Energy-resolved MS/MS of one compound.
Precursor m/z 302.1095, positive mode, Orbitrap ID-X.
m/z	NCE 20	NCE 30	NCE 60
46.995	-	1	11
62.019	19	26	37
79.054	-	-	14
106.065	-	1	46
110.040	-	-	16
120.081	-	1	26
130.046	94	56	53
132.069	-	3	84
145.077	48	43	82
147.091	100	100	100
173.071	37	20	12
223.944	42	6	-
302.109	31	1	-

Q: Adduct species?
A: [M+H]+
Q: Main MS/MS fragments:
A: 173.071 C10H9N2O+; 147.091 C9H11N2+; 132.069 C8H8N2+; 130.046 C6H6F2N+; 110.040 C6H5FN+
Q: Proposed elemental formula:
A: C16H13F2N3O
Q: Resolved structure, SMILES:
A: c1c(NC(=O)Nc2ccc(F)c(F)c2)c2ccccc2n1C
Q: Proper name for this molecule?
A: 1-(3,4-difluorophenyl)-3-(1-methyl-1H-indol-3-yl)urea
